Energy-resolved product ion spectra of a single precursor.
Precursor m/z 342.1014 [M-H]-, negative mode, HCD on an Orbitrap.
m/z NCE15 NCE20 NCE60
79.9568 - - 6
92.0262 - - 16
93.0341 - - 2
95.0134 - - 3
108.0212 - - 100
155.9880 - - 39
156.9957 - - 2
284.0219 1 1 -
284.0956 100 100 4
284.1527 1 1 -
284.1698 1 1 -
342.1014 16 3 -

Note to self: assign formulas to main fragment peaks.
284.0956 C13H18NO4S-, 155.9880 C6H4O3S-, 92.0262 C6H4O-
Based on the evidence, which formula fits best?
C15H21NO6S
Please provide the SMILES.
CN(CC1CCOCC1)S(=O)(=O)c1ccc(OCC(=O)O)cc1
